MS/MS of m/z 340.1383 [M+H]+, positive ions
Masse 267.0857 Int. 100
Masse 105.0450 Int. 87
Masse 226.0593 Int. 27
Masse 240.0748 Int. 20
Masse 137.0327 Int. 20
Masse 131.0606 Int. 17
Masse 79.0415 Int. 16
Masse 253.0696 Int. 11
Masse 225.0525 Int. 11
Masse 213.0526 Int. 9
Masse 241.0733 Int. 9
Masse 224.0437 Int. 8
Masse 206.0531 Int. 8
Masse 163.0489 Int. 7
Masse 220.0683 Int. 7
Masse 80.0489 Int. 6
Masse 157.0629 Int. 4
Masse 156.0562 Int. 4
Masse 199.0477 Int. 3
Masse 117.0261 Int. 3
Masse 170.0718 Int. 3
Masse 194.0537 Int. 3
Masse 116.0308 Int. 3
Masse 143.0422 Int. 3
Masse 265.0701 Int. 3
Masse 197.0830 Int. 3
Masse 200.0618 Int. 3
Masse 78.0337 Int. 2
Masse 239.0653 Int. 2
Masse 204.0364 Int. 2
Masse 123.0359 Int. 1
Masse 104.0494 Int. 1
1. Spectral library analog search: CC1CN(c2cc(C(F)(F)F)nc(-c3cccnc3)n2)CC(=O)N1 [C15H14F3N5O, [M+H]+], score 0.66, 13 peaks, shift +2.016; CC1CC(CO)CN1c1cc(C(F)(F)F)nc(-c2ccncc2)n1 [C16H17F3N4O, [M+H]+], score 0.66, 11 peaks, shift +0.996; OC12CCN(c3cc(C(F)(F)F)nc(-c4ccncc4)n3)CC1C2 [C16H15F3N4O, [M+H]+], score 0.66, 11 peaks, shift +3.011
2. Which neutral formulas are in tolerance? C15H16F3N5O (+1.0 ppm), C12H18ClN9O (-3.7 ppm), C20H21NO2S (+5.1 ppm); 51 CHNOPSFCl formulas within 10 ppm
3. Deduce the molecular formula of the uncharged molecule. C15H16F3N5O
4. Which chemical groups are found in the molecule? amide, pyridine, pyrimidine, trifluoromethyl
5. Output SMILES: CC(Nc1cc(C(F)(F)F)nc(-c2ccncc2)n1)C(=O)N(C)C
6. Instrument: Bruker timsTOF Pro 2
7. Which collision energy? 60 eV
8. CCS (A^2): 186.4
